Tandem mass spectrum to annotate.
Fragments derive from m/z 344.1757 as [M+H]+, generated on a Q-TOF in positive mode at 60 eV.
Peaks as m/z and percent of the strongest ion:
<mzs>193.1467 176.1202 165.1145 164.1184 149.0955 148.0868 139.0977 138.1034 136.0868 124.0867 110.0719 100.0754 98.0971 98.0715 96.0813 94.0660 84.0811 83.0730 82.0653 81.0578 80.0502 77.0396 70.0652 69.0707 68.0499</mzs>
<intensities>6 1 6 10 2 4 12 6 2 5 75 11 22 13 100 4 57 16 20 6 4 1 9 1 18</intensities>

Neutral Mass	343.1678
Precursor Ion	C14H26N5O3S+
Fragments	110.0719 C5H8N3+, 98.0971 C6H12N+, 98.0715 C4H8N3+, 96.0813 C6H10N+, 84.0811 C5H10N+, 83.0730 C5H9N+, 82.0653 C5H8N+, 68.0499 C4H6N+
Diagnostic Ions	84.0811 = tetrahydropyridinium (piperidine type)
Formula	C14H25N5O3S
Rdbe	5
Groups	tertiary amine; sulfonamide; piperidine; morpholine
Smiles	CCc1nc(CN2CCCC(S(=O)(=O)N3CCOCC3)C2)n[nH]1
Name	4-({1-[(5-ethyl-1H-1,2,4-triazol-3-yl)methyl]piperidin-3-yl}sulfonyl)morpholine
